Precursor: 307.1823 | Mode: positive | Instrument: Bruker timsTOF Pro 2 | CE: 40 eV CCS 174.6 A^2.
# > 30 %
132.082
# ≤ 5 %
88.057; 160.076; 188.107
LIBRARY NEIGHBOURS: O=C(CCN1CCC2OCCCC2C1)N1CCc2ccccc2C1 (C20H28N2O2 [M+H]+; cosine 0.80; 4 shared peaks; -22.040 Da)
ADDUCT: [M+H]+
FORMULA: C17H23FN2O2
GROUPS: amide, alcohol, tertiary amine, benzene ring, pyrrolidine
SMILES: O=C(CCN1CC(F)CC1CO)N1CCc2ccccc2C1
